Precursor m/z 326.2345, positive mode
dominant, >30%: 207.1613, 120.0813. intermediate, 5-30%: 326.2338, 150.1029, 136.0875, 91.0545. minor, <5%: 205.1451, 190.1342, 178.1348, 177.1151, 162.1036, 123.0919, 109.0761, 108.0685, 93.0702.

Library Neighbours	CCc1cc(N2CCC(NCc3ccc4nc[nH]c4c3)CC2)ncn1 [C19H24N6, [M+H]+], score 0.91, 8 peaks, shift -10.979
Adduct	[M+H]+
Formula	C19H27N5
Smiles	CNc1ccccc1CNC1CCN(c2cc(C)nc(C)n2)CC1
Instrument	Bruker timsTOF Pro 2
Collision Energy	20/40/60 eV combined
Ccs	187.0
